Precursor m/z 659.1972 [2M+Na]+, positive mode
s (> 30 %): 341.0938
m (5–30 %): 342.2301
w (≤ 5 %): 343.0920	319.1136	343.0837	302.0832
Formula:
C16H18N2O3S
Compute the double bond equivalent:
9
Instrument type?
Bruker timsTOF Pro 2
Energy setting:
40 eV
CCS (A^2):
244.1
